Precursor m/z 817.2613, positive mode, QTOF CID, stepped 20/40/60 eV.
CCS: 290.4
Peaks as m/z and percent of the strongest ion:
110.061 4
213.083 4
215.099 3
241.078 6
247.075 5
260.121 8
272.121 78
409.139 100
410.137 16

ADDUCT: [2M+H]+
FORMULA: C18H21FN4O4S
RDBE: 10
SMILES: CN1C(=O)CC(CNC(=O)CS(C)(=O)=O)C1c1cnn(-c2ccc(F)cc2)c1
